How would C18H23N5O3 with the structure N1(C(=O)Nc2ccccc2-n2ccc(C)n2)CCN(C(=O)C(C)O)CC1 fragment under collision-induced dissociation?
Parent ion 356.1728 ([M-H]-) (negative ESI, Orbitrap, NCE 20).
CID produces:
productMz=88.0399, ab=18
productMz=111.0561, ab=3
productMz=157.0976, ab=100
productMz=172.0874, ab=8
productMz=183.0765, ab=3
productMz=284.1512, ab=3
productMz=356.1725, ab=67
